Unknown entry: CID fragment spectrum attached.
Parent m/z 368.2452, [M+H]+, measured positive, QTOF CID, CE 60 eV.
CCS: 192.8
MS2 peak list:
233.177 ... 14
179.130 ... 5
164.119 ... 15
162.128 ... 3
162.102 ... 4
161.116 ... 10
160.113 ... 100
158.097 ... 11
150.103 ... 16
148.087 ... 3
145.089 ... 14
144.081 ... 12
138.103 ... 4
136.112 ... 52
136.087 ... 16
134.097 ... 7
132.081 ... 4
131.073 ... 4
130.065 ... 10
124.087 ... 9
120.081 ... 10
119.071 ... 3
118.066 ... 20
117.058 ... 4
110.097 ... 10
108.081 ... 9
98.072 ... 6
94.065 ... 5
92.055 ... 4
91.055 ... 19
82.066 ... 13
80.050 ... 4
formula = C21H29N5O
groups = lactam, tertiary amine, benzene ring, piperidine
smiles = CCc1nc(C2CCN(C3CCCN(c4ccc(C)cc4)C3=O)CC2)n[nH]1
